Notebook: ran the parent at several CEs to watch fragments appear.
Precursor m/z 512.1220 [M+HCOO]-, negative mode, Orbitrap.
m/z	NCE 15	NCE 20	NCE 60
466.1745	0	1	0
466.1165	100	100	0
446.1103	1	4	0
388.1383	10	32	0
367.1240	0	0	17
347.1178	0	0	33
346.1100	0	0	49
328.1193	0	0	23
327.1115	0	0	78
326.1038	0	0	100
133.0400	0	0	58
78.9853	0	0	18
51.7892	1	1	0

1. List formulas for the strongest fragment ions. 466.1165 C20H19F3N5O3S-, 78.9853 CH3O2S-
2. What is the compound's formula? C20H20F3N5O3S
3. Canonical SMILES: CN(c1cccc(CNc2nc(Nc3ccc(O)cc3)ncc2C(F)(F)F)c1)S(C)(=O)=O
